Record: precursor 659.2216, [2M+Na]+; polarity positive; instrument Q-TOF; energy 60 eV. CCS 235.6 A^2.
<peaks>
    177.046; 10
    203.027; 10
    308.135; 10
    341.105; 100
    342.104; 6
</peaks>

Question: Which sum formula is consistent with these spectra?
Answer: C15H18N4O2S
Question: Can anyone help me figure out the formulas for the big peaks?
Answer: 177.046 C7H10N2NaS+
Question: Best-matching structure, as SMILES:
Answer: c1ccc(OCCNC(=O)NC(c2nccs2)C2CC2)cn1
Question: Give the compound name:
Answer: 3-[cyclopropyl(1,3-thiazol-2-yl)methyl]-1-[2-(pyridin-3-yloxy)ethyl]urea
